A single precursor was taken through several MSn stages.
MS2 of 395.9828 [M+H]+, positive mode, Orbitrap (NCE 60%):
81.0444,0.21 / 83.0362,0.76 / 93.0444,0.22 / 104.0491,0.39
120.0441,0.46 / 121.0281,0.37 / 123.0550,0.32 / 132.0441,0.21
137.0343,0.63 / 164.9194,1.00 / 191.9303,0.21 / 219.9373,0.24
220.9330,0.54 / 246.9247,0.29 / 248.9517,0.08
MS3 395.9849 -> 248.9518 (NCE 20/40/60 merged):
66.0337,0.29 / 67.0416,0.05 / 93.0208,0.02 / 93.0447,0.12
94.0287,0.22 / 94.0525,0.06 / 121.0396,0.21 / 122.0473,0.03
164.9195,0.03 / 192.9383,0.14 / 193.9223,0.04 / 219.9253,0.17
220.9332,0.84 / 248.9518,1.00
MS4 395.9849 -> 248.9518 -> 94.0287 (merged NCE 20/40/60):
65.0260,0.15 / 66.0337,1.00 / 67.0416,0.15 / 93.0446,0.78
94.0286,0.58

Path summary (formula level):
C14H11IN3O3+ -(C8H5NO2)-> C6H6IN2O+ -(CH2IN)-> C5H4NO+
Question: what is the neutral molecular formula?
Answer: C14H10IN3O3
Question: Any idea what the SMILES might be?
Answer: N#Cc1ccccc1OCC(=O)NN=Cc1ccc(I)o1
Question: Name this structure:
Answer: 2-(2-cyanophenoxy)-N'-[(5-iodo-2-furyl)methylene]acetohydrazide
